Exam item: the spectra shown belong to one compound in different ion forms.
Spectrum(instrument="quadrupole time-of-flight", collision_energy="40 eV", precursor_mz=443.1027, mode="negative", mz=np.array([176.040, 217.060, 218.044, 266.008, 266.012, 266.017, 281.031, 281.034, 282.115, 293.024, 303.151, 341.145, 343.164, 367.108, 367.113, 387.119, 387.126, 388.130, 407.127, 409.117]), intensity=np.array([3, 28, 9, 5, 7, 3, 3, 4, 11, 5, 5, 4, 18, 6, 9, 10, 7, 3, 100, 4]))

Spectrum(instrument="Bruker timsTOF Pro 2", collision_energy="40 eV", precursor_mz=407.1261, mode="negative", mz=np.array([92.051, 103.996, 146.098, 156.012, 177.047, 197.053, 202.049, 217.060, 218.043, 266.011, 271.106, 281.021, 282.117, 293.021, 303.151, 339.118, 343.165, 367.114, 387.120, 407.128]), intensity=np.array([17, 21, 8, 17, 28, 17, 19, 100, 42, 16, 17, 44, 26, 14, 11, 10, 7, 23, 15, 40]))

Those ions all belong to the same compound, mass 408.1333 from 443.1027 as [M+Cl]-; 408.1334 from 407.1261 as [M-H]-.
Elemental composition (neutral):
C17H23F3N2O4S
Fragment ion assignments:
from the [M-H]- precursor, 367.114 C17H20FN2O4S-, 282.117 C14H20NO3S-, 281.021 C9H8F3N2O3S-, 202.049 C9H7F3NO-, 103.996 C3F2NO-
Which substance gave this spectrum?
4-({[1-(1-hydroxy-2-methylpropyl)cyclopropyl]methyl}sulfamoyl)-N-(2,2,2-trifluoroethyl)benzamide
Canonical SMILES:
CC(C)C(O)C1(CNS(=O)(=O)c2ccc(C(=O)NCC(F)(F)F)cc2)CC1
